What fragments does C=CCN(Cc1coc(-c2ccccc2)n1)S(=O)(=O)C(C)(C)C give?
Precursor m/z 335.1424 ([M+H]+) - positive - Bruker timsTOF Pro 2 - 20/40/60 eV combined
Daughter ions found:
High (> 30 %): 103.0548, 158.0608 [C10H8NO+], 215.1185 [C13H15N2O+]. Mid (5–30 %): 130.0658 [C9H8N+]. Low (≤ 5 %): 77.0391 [C6H5+], 335.1437 [C17H23N2O3S+].
